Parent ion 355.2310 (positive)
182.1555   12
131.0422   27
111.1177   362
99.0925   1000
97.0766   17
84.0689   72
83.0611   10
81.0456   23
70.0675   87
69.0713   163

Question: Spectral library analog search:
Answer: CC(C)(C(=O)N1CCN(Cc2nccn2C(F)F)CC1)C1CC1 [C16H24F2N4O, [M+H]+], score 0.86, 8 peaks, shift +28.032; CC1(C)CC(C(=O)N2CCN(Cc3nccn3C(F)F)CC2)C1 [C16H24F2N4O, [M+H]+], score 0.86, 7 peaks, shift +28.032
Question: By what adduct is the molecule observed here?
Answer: [M+H]+
Question: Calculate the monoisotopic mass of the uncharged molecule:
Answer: 354.2231
Question: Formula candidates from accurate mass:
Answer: C18H28F2N4O (+1.7 ppm), C16H33F2N2O2P (-3.0 ppm), C10H27FN10O3 (-4.1 ppm), C18H31FN4S (-4.6 ppm), C13H31FN6O2S (+6.8 ppm); 30 CHNOPSFCl formulas within 10 ppm
Question: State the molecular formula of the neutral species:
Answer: C18H28F2N4O
Question: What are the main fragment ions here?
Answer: 111.1177 C8H15+, 99.0925 C5H11N2+, 84.0689 C4H8N2+, 69.0713 C5H9+
Question: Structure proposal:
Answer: CC1(C)CCCCC1C(=O)N1CCN(Cc2nccn2C(F)F)CC1
Question: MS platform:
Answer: Bruker timsTOF Pro 2
Question: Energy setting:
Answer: 60 eV
Question: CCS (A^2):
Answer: 185.8
